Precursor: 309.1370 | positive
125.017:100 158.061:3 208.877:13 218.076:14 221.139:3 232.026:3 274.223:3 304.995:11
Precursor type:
[M+H]+
Candidate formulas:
C16H21ClN2O2 (+1.8 ppm), C15H26Cl2O2 (-4.1 ppm), C10H16N10S (+5.6 ppm), C13H21FO7 (+8.4 ppm); 37 CHNOPSFCl formulas within 10 ppm
Formula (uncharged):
C16H21ClN2O2
Major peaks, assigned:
125.017 C7H6Cl+
Compound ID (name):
N-[(4-chlorophenyl)methyl]-2-acetamido-N-(3-methylbut-2-en-1-yl)acetamide
Candidate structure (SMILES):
CC(=O)NCC(=O)N(CC=C(C)C)Cc1ccc(Cl)cc1
Instrument:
Bruker timsTOF Pro 2
Energy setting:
stepped 20/40/60 eV
Collision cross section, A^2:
251.6
